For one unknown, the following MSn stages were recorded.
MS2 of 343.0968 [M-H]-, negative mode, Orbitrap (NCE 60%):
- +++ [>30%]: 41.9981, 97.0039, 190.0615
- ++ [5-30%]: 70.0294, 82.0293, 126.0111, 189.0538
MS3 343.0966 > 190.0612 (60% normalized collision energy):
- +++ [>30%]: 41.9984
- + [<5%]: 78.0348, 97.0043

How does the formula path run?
C17H16ClN4O2- -(C8H8ClN)-> C9H8N3O2-
Formula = C17H17ClN4O2
Smiles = O=C(CN1CCN(c2cccc(Cl)c2)C1=O)NCc1cccnc1
